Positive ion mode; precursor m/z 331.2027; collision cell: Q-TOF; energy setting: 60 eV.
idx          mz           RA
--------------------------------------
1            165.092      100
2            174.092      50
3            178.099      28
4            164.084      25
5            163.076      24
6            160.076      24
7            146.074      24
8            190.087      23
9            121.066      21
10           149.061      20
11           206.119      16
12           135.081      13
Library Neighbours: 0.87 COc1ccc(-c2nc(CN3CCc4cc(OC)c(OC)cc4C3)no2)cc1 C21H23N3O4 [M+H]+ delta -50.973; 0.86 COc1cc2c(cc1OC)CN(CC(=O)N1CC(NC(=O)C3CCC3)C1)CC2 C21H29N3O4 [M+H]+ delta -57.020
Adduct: [M+H]+
Formula: C19H26N2O3
Fragments: 190.087 C11H12NO2+, 178.099 C11H14O2+, 174.092 C11H12NO+, 165.092 C10H13O2+, 164.084 C10H12O2+, 163.076 C10H11O2+, 160.076 C10H10NO+, 146.074 C10H10O+
Diagnostic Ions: 121.066 = methoxybenzyl
Groups: methoxy, tertiary amine, benzene ring
Smiles: C(C)(C)(C)c1cnc(CN2CCc3cc(OC)c(OC)cc3C2)o1
